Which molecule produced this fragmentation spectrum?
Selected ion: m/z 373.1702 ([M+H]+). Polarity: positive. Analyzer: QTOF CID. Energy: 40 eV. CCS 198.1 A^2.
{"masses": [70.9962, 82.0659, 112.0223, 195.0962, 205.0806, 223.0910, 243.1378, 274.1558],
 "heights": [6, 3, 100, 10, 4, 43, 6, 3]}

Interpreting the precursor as [M+H]+ gives M = 373.1702 - 1.0073, i.e. 372.1629 Da.
Of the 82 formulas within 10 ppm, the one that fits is C19H24N4O2S (+2.5 ppm, RDBE 10).
Fragment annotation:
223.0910 C11H15N2OS+, loss of C8H10N2O
205.0806 C11H13N2S+, loss of C8H12N2O2
195.0962 C10H15N2S+, loss of C9H10N2O2
112.0223 C5H6NS+, loss of C14H19N3O2
82.0659 C5H8N+, loss of C14H17N3O2S
Identified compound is N-(4-acetamidophenyl)-1-[(2-methyl-1,3-thiazol-4-yl)methyl]piperidine-4-carboxamide; C19H24N4O2S; CC(=O)Nc1ccc(NC(=O)C2CCN(Cc3csc(C)n3)CC2)cc1
